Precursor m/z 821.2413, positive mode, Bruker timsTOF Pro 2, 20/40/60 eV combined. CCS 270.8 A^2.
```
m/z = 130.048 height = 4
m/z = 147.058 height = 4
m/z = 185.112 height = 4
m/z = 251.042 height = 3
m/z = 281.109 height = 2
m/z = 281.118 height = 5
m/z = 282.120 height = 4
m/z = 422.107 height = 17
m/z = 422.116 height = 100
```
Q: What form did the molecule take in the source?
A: [2M+Na]+
Q: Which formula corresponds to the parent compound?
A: C20H21N3O4S
Q: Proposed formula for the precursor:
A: C40H42N6NaO8S2+
Q: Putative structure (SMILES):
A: c1cc(C(=O)N2CCCCC2c2ncc[nH]2)oc1CS(=O)(=O)c1ccccc1
